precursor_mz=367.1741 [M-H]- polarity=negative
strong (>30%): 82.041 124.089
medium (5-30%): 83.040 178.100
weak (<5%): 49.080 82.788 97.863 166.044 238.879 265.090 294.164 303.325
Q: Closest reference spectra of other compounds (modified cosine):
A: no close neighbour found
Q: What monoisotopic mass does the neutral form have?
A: 368.1824
Q: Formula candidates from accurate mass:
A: C17H27F3O5 (+0.9 ppm), C12H25FN6O6 (-1.6 ppm), C18H23F3N4O (-2.8 ppm), C20H26F2O4 (+4.0 ppm), C15H29FN2O5S (+8.8 ppm); 64 CHNOPSFCl formulas within 10 ppm
Q: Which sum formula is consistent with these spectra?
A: C18H23F3N4O
Q: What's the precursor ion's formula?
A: C18H22F3N4O-
Q: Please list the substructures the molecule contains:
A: amide; tertiary amine; benzene ring; pyrazole; trifluoromethyl
Q: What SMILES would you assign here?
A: CC(C(=O)Nc1ccnn1C(C)C)N(C)Cc1ccc(C(F)(F)F)cc1
Q: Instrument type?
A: Bruker timsTOF Pro 2
Q: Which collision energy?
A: 40 eV
Q: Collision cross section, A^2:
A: 199.3
